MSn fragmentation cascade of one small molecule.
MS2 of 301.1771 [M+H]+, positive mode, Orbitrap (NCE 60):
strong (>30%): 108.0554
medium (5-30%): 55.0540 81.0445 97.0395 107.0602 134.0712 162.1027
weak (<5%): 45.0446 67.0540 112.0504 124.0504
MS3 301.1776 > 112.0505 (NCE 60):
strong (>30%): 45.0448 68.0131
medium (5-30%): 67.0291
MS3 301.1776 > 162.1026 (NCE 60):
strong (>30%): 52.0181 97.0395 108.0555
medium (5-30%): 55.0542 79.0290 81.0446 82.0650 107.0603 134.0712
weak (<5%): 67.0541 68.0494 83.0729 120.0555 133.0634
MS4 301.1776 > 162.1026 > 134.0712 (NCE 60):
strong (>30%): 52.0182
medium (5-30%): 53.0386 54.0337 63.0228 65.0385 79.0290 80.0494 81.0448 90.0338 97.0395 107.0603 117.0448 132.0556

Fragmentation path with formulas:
C15H21N6O+ -(C11H15N3)-> C4H6N3O+
C15H21N6O+ -(C6H9N3O)-> C9H12N3+ -(C2H4)-> C7H8N3+
formula	C15H20N6O
smiles	C1(Nc2cc(OCC)ncn2)CCN(c2cnccn2)CC1
